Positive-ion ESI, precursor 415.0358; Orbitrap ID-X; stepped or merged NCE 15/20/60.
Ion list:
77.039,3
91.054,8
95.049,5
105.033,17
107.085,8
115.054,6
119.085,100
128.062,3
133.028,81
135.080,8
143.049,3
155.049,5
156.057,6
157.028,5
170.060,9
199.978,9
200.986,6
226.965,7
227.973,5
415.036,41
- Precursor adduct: [M+H]+
- Exact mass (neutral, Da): 414.0286
- Parent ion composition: C19H13Cl2N4O3+
- Label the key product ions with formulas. 170.060 C11H8NO+; 133.028 C8H5O2+; 105.033 C7H5O+
- Determine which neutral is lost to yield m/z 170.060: C8H5Cl2N3O2
- So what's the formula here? C19H12Cl2N4O3
- Ring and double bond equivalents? 15
- What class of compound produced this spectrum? Organoheterocyclic compounds > Benzofurans > Benzofuranones
- Which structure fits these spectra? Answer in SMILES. Cc1[nH]n(-c2nc3c(Cl)c(Cl)ccc3[nH]2)c(=O)c1C1OC(=O)c2ccccc21
